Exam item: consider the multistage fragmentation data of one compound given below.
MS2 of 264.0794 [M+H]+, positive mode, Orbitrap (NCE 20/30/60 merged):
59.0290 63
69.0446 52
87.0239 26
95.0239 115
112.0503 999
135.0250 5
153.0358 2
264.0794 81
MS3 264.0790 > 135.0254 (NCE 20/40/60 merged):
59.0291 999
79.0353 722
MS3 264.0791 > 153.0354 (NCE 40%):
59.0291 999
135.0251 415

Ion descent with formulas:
C9H12F2N3O4+ -(C4H7N3O2)-> C5H5F2O2+
C9H12F2N3O4+ -(C4H5N3O)-> C5H7F2O3+
FORMULA: C9H11F2N3O4
CLASS: Pyrimidine 2-deoxyribonucleosides
SMILES: n1c(N)ccn(C2OC(CO)C(O)C2(F)F)c1=O
NAME: gemcitabine
